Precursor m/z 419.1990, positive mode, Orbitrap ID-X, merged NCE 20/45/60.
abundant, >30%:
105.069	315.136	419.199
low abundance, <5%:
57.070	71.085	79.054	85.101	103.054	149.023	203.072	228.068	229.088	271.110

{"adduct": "[M+H]+", "fragments": "315.136 C15H16FN6O+; 271.110 C13H12FN6+; 105.069 C8H9+", "formula": "C23H23FN6O", "smiles": "O1CCN(c2nc(NC(C)c3ccccc3)nc3c2cnn3-c2ccc(F)cc2)CC1"}
